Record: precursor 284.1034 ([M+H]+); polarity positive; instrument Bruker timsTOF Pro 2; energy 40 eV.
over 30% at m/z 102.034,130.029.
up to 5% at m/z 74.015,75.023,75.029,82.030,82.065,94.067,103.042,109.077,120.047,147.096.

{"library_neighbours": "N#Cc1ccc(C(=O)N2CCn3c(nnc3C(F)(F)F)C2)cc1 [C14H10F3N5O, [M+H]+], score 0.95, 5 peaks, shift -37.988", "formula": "C15H13N3O3", "smiles": "N#Cc1ccc(C(=O)N(C2CC2)C2CC(=O)NC2=O)cc1"}
